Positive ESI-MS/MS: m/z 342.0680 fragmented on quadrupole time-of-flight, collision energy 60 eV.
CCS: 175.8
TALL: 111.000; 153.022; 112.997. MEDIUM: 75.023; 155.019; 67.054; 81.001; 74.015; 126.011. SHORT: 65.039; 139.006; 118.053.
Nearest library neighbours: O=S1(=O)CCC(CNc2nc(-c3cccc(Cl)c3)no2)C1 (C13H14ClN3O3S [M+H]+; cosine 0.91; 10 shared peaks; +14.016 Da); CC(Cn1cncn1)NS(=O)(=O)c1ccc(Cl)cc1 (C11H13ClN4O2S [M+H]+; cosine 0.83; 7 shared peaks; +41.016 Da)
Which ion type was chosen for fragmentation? [M+H]+
Formulas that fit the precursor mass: C13H13F5NO2P (+0.9 ppm), C14H16ClN3O3S (+1.9 ppm), C10H14F6NO3P (-2.4 ppm); 108 CHNOPSFCl formulas within 10 ppm
Formula: C14H16ClN3O3S
Assign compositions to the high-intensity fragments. 153.022 C7H6ClN2+, 111.000 C6H4Cl+, 81.001 CH5O2S+, 75.023 C6H3+, 67.054 C5H7+
Putative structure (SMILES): CS(=O)(=O)CC1(CNc2nc(-c3ccc(Cl)cc3)no2)CC1
